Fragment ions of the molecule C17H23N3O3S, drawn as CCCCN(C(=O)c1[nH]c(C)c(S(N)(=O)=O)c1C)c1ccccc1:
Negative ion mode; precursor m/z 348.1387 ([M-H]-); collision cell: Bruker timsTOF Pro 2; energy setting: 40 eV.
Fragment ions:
strong (>30%): 148.1132 77.9655 249.0702 170.0969
medium (5-30%): 79.9811 93.0348 269.1658 146.0972
CCS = 186.1
